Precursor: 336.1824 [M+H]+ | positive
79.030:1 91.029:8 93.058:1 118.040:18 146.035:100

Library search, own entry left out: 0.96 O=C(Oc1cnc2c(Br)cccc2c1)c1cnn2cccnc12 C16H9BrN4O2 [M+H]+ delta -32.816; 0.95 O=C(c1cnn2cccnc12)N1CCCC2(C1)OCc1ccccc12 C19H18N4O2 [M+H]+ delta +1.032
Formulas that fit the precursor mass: C19H21N5O (+1.5 ppm), C13H23F2N5O3 (-5.3 ppm), C16H27F2NO2S (+6.2 ppm), C17H31Cl2NO (-9.4 ppm); 28 CHNOPSFCl formulas within 10 ppm
What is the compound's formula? C19H21N5O
Compound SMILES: c1nccn2ncc(C(=O)N3CCC(N(C)c4ccccc4)CC3)c12
Can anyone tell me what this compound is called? N-methyl-N-phenyl-1-{pyrazolo[1,5-a]pyrazine-3-carbonyl}piperidin-4-amine
MS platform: Bruker timsTOF Pro 2
Collision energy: 60 eV
CCS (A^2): 177.8
